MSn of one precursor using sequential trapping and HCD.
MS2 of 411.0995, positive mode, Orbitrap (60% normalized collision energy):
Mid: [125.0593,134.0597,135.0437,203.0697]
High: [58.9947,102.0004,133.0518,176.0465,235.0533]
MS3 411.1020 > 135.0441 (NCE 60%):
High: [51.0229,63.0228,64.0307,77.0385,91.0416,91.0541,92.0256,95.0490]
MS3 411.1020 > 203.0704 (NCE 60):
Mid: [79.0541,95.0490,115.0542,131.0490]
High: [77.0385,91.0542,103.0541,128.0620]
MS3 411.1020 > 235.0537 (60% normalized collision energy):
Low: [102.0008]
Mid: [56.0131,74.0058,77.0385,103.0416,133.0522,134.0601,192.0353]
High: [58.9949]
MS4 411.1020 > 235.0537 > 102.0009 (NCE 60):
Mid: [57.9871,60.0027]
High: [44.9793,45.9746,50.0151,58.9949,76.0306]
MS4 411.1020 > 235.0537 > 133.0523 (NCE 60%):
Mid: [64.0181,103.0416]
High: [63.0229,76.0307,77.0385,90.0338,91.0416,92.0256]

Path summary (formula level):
C21H19N2O5S+ -(C13H12N2O3S)-> C8H7O2+
C21H19N2O5S+ -(C9H8N2O2S)-> C12H11O3+
C21H19N2O5S+ -(C10H8O3)-> C11H11N2O2S+
Q: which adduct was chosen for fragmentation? [M+H]+
Formula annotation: C21H18N2O5S
Connectivity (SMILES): COc1cccc(-c2nnc(SCCOc3ccc4c(C)cc(=O)oc4c3)o2)c1
